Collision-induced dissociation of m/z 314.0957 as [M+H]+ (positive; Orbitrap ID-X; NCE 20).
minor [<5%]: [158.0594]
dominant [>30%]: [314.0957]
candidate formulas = C16H15N3O2S (-0.2 ppm), C14H9F2N7 (-1.0 ppm), C10H21Cl2N5S (-3.3 ppm); 26 CHNOPSFCl formulas within 5 ppm
formula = C16H15N3O2S
precursor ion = C16H16N3O2S+
smiles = Cc1nc(C)c(C(=O)NCc2ccc(-c3ccco3)nc2)s1
